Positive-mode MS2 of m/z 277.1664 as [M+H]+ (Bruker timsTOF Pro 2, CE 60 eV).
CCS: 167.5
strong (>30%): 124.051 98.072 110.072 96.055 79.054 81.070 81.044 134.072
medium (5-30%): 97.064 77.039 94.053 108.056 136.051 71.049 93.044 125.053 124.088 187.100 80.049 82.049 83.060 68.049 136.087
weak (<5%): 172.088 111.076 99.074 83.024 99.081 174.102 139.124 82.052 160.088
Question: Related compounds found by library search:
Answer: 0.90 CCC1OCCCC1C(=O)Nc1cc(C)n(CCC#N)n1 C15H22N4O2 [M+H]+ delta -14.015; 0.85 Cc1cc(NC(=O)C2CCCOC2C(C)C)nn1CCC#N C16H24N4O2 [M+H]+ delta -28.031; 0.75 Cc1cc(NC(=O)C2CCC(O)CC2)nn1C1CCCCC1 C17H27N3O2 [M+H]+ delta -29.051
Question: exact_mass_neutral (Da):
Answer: 276.1586
Question: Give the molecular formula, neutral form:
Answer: C14H20N4O2
Question: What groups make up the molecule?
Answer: amide, nitrile, pyrazole
Question: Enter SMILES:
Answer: Cc1cc(NC(=O)C2CCCOC2C)nn1CCC#N
